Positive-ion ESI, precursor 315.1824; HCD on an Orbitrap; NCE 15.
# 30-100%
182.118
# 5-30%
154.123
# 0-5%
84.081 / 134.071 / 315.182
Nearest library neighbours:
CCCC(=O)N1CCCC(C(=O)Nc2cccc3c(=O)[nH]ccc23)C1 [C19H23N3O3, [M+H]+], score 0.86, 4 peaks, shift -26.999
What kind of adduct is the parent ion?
[M+H]+
State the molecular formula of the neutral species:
C17H22N4O2
Assign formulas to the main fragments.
182.118 C10H16NO2+, 154.123 C9H16NO+
Marker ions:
84.081 = tetrahydropyridinium (piperidine type)
Tentative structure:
CCCC(=O)N1CCCCC1C(=O)Nc1nc2ccccc2[nH]1
